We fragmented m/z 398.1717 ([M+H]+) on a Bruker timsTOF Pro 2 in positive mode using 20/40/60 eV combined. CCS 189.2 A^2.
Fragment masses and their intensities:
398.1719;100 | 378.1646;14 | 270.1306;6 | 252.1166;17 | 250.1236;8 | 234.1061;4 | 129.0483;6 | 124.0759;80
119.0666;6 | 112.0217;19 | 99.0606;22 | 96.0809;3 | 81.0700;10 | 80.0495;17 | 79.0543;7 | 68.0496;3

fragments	378.1646 C19H25FN3O2S+, 252.1166 C12H18N3OS+, 250.1236 C14H17FNO2+, 124.0759 C7H10NO+, 112.0217 C5H6NS+, 99.0606 C6H8F+, 81.0700 C6H9+, 80.0495 C5H6N+
formula	C19H25F2N3O2S
rdbe	8
smiles	Cc1csc(CNC(=O)C2CC3CCC2N3C(=O)C2CCC(F)(F)CC2)n1
